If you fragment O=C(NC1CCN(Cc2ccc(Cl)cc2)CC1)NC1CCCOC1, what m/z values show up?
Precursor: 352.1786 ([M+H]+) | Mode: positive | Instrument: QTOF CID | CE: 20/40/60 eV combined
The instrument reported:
[89.039, 0.03] [99.000, 0.02] [125.016, 1.00] [208.090, 0.19] [225.116, 0.09] [251.095, 0.17] [352.180, 0.61]
Ion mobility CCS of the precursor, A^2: 187.9
